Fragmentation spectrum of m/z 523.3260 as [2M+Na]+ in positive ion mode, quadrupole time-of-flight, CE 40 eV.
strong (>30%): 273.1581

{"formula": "C14H22N2O2", "fragments": "273.1581 C14H22N2NaO2+"}
